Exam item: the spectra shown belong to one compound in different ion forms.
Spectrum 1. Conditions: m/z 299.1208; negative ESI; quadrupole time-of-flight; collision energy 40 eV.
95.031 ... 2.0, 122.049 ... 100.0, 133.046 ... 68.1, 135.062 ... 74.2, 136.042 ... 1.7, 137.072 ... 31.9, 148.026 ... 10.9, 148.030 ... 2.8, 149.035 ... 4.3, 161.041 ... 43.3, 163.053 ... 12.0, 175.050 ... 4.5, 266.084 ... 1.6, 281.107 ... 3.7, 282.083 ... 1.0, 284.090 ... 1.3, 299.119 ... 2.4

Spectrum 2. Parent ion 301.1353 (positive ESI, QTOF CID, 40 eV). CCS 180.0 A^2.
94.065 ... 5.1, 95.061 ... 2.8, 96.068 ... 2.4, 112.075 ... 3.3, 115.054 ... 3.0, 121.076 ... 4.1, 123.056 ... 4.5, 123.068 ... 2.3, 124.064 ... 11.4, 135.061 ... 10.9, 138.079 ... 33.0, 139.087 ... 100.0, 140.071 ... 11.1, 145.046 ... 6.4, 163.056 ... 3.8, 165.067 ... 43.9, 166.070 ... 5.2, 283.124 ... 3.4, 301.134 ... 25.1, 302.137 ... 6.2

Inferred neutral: 300.1281 from 299.1208 as [M-H]-, 300.1280 from 301.1353 as [M+H]+
- Neutral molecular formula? C17H17FN2O2
- Assign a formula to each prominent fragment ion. from the [M-H]- precursor, 161.041 C10H6FO-, 137.072 C7H9N2O-, 135.062 C9H8F-, 133.046 C9H6F-, 122.049 C6H6N2O-
- What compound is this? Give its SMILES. Cc1cc(=O)n(C)cc1NC(=O)C1CC1c1ccc(F)cc1
